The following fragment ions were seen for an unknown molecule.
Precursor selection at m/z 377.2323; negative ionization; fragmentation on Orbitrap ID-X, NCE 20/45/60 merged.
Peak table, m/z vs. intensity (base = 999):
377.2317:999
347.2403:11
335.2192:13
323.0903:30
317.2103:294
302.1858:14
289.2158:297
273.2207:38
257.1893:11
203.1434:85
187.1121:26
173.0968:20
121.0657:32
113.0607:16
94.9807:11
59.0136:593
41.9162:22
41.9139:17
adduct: [M-H]-
neutral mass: 378.2406
precursor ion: C22H33O5-
fragments: 317.2103 C20H29O3-, 289.2158 C19H29O2-, 59.0136 C2H3O2-
neutral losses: C2H4O2 (acetic acid) to 317.2103
diagnostic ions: 59.0136 = acetate or sugar cross-ring ion
formula: C22H34O5
rdbe: 6
class: Lipids and lipid-like molecules > Prenol lipids > Diterpenoids
groups: carboxylic acid, ester, ketone
smiles: CC(=O)OCC1=CC(=O)CC2C1(C)CCC(C)C2(C)CCC(C)CC(=O)O
